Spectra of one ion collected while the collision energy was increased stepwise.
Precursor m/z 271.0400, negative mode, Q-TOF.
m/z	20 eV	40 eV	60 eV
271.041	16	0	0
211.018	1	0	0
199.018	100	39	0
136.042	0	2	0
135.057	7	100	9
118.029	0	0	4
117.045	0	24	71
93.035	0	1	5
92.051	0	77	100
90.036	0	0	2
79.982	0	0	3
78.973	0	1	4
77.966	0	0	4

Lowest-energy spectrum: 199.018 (C7H7N2O3S-) on top. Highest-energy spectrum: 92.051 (C6H6N-) on top.
{"adduct": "[M-H]-", "fragments": "199.018 C7H7N2O3S-, 92.051 C6H6N-", "formula": "C10H12N2O5S", "smiles": "NC(=O)c1ccc(S(=O)(=O)NCCC(=O)O)cc1"}
